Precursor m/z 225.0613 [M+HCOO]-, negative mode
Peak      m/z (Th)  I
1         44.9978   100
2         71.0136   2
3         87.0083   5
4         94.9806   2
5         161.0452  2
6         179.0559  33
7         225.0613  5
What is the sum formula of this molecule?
C6H12O6
What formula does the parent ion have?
C7H13O8-
Compound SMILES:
OC1C(O)C(O)C(O)C(O)C1O
Give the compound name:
inositol
Reported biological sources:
Glycine max, Pisum sativum and others
Instrument:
Orbitrap ID-X
Which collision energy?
NCE 15/20/60 merged
